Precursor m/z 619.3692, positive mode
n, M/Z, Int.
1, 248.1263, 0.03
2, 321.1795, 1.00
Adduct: [2M+Na]+
Formula: C15H26N2O4
Fragments: 321.1795 C15H26N2NaO4+; 248.1263 C12H19NNaO3+
Groups: amide, alcohol, piperidine
Smiles: CCOC1CC(C(=O)N2CCCC(O)(CC(=O)NC)C2)C1
Instrument: Bruker timsTOF Pro 2
Collision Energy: 20/40/60 eV combined
Ccs: 245.5
